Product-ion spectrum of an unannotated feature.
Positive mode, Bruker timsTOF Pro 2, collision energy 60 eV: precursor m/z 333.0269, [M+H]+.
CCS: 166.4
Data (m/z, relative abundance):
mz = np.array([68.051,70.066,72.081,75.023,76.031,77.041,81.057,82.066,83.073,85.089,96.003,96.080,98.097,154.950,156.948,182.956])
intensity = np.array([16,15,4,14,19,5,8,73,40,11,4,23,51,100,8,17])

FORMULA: C12H17BrN2O2S
SMILES: CC1(C)NCCC1NS(=O)(=O)c1cccc(Br)c1
